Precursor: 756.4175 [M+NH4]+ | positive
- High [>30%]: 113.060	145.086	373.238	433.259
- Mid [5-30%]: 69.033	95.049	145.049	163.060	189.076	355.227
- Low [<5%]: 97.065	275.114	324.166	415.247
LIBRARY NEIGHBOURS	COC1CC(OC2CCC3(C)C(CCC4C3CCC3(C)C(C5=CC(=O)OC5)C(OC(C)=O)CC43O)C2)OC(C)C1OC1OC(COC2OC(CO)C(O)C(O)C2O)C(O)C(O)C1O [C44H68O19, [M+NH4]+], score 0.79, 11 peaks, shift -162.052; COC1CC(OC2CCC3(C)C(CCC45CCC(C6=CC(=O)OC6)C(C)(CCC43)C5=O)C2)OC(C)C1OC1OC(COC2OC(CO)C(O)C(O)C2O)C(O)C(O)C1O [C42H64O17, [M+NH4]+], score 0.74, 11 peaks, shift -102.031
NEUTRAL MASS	738.3827
FORMULA	C38H58O14
FRAGMENTS	433.259 C25H37O6+; 373.238 C23H33O4+; 355.227 C23H31O3+; 189.076 C8H13O5+; 145.086 C7H13O3+; 113.060 C6H9O2+; 95.049 C6H7O+; 69.033 C4H5O+
CLASS	Steroid lactones
NP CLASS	Terpenoids / Steroids
NAME	Urechitoxin
SMILES	C1CC(OC2CC(OC)C(OC3OC(CO)C(O)C(O)C3O)C(C)O2)CC2CCC3C(CCC4(C)C(C5=CC(=O)OC5)C(OC(C)=O)CC34O)C12C
MAIN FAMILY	Apocynaceae
INSTRUMENT	Orbitrap ID-X
COLLISION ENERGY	NCE 15
